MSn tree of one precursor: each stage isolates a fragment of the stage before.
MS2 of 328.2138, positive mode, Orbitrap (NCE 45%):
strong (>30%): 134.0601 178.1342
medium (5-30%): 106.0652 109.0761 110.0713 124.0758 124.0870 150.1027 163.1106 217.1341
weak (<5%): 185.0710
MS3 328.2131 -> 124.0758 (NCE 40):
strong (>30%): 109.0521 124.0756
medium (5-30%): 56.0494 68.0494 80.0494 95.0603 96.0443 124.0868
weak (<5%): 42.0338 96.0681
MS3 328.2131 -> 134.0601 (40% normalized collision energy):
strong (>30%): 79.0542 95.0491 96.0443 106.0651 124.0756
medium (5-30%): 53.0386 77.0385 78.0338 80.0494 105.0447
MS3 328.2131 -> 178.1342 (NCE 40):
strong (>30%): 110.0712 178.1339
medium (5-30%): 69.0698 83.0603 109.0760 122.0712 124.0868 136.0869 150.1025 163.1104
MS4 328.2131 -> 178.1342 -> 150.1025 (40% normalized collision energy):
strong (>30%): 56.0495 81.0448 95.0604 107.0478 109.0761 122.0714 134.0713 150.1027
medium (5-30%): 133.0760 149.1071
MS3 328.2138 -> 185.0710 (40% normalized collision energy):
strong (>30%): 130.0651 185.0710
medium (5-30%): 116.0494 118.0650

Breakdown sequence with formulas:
C18H26N5O+ -(C10H18N4)-> C8H8NO+
C18H26N5O+ -(C8H10N2O)-> C10H16N3+ -(C2H4)-> C8H12N3+
C18H26N5O+ -(C7H17N3)-> C11H9N2O+
Determine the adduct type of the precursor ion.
[M+H]+
Molecular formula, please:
C18H25N5O
Give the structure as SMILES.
CCc1cncc(C(=O)NC2CCCN(c3cc(C)nn3C)C2)c1
